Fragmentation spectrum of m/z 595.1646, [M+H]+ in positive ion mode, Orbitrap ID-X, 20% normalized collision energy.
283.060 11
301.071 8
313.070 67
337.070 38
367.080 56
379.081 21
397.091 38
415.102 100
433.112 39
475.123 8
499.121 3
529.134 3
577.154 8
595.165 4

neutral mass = 594.1585
formula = C27H30O15
rdbe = 13
groups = phenol; alcohol; glycoside; benzene ring
smiles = O=c1cc(-c2ccc(O)cc2)oc2cc(OC3OC(CO)C(O)C(O)C3O)c(C3OC(CO)C(O)C(O)C3O)c(O)c12
name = Saponarin
